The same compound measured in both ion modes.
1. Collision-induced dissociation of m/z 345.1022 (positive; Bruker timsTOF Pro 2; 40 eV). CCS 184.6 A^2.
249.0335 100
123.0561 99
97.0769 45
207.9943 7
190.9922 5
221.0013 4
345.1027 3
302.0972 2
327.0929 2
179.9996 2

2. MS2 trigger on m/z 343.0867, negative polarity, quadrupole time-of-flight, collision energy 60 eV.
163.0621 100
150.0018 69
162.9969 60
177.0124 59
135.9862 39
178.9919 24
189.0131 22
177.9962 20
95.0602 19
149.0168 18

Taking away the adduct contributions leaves 344.0949 from 345.1022 as [M+H]+, 344.0940 from 343.0867 as [M-H]-.
- Anyone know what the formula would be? C16H16N4O3S
- Write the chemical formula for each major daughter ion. from the [M-H]- precursor, 178.9919 C7H3N2O2S-, 177.0124 C8H5N2OS-, 162.9969 C7H3N2OS-, 150.0018 C7H4NOS-, 135.9862 C6H2NOS-
- Molecular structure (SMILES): Cc1cc(C(=O)Nc2nc3cc4c(cc3s2)OCCCO4)n(C)n1
